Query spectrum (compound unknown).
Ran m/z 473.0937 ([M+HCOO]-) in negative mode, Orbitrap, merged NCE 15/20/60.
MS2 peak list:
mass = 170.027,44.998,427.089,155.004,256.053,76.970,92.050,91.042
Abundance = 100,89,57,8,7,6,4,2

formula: C22H21ClN2O3S
groups: amide; aniline nitrogen; sulfonamide; benzene ring; aryl chloride
name: N-(2-chlorobenzyl)-4-{[(methylsulfonyl)anilino]methyl}benzamide
smiles: CS(=O)(=O)N(Cc1ccc(C(=O)NCc2ccccc2Cl)cc1)c1ccccc1
